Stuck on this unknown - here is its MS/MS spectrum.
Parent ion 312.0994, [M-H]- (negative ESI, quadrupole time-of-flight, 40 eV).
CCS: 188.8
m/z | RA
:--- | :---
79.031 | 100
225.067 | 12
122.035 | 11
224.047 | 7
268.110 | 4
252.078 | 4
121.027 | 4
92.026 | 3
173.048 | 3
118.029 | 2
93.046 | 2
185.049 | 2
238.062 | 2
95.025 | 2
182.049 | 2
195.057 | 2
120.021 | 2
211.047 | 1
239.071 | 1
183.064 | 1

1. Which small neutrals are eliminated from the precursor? CO2 (carbon dioxide) to 268.110
2. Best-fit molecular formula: C16H15N3O4
3. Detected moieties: carboxylic acid; amide; methoxy; benzene ring
4. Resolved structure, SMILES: COc1ccc(C2(NC(=O)c3cnc(C(=O)O)cn3)CC2)cc1
5. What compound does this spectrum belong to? 5-{[1-(4-methoxyphenyl)cyclopropyl]carbamoyl}pyrazine-2-carboxylic acid
